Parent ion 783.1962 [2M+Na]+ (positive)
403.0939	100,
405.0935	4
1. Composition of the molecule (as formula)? C17H20N2O6S
2. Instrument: Bruker timsTOF Pro 2
3. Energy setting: 20 eV
4. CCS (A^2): 262.9
